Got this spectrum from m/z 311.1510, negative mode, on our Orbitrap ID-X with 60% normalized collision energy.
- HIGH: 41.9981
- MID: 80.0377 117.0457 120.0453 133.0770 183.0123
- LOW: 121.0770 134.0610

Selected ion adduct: [M-H]-
Write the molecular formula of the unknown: C17H20N4O2
Formula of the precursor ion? C17H19N4O2-
